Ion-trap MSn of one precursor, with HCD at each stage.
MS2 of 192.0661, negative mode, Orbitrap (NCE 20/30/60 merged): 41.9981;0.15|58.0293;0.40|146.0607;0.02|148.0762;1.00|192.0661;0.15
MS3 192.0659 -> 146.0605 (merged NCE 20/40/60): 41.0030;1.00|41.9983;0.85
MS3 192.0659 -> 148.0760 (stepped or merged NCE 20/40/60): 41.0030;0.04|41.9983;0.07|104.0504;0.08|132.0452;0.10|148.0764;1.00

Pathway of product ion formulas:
C10H10NO3- -(CH2O2)-> C9H8NO-
C10H10NO3- -(CO2)-> C9H10NO-
adduct	[M-H]-
formula	C10H11NO3
name	4-(acetamidomethyl)benzoic acid
smiles	CC(=O)NCc1ccc(C(=O)O)cc1
